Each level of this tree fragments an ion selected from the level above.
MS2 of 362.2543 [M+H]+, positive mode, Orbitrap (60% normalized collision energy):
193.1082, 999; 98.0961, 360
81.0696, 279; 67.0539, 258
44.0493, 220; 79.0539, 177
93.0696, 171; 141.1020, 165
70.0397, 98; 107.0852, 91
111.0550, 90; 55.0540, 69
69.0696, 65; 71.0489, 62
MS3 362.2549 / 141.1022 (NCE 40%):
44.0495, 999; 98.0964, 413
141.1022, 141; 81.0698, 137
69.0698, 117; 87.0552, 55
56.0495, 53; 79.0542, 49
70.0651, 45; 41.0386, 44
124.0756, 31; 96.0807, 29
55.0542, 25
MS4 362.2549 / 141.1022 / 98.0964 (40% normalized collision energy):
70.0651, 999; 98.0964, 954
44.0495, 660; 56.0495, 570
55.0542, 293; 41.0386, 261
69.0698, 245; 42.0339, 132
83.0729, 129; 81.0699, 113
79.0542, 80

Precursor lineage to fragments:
C19H32N5O2+, minus C12H19N3O gives C7H13N2O+, minus CHNO gives C6H12N+
Formula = C19H31N5O2
Smiles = O=C(NC1CCOC2(CCCCC2)C1)N1CCCC(Cn2ccnn2)C1
